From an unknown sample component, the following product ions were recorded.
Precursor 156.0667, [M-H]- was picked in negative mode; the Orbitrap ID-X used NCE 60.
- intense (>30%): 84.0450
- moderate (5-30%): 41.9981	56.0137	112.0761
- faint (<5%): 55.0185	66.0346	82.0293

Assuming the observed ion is [M-H]-, M is 156.0667 + 1.0073 = 157.0740 Da.
Formula: C7H11NO3 | error +0.5 ppm | RDBE 3 | only hit within 5 ppm
Fragment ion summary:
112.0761 C6H10NO-, loss of carbon dioxide (CO2)
84.0450 C4H6NO-, loss of C3H4O2
56.0137 C2H2NO-, loss of C5H8O2
55.0185 C3H3O-, loss of C4H7NO2
41.9981 CNO-, loss of C6H10O2; cyanate
These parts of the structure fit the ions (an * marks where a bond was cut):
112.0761 *C1(C(=O)NC)CCC1
56.0137 *C(=O)NC
We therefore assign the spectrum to CNC(=O)C1(C(=O)O)CCC1, a compound of formula C7H11NO3.
